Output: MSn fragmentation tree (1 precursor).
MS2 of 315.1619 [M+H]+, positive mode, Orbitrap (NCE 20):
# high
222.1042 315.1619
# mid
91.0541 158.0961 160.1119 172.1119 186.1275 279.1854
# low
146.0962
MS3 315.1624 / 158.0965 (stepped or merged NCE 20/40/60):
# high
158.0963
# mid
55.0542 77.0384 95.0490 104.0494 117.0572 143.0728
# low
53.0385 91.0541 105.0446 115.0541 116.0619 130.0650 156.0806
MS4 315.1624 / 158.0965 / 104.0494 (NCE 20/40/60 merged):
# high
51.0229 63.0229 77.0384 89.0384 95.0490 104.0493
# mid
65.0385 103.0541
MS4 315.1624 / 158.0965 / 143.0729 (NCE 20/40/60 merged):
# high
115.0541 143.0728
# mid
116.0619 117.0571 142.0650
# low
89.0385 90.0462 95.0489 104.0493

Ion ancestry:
C19H24ClN2+, minus C8H12ClN gives C11H12N+, minus C4H6 gives C7H6N+
C19H24ClN2+, minus C8H12ClN gives C11H12N+, minus CH3 gives C10H9N+
1. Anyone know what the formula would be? C19H23ClN2
2. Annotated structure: ClC1(CNc2ccccc2)CCN(Cc2ccccc2)CC1
